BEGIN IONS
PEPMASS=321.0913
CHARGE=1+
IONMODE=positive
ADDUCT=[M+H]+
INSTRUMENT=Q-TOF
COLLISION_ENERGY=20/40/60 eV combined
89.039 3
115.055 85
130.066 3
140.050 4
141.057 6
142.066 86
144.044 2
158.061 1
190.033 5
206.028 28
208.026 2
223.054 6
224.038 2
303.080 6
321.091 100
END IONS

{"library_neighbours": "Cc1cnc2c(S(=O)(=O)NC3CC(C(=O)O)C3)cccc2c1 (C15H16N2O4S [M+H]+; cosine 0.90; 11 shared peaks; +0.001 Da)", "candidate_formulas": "C7H16Cl2F2N8 (-0.9 ppm), C10H11F3N6O3 (-1.4 ppm), C15H16N2O4S (+3.0 ppm), C7H21ClN6O2S2 (-4.9 ppm); 81 CHNOPSFCl formulas within 10 ppm", "formula": "C15H16N2O4S", "fragments": "303.080 C15H15N2O3S+; 223.054 C10H11N2O2S+; 206.028 C10H8NO2S+; 190.033 C10H8NOS+; 142.066 C10H8N+", "groups": "carboxylic acid; sulfonamide; benzene ring; pyridine", "smiles": "C1(NS(=O)(=O)c2cccc3ccc(C)nc23)CC(C(=O)O)C1"}
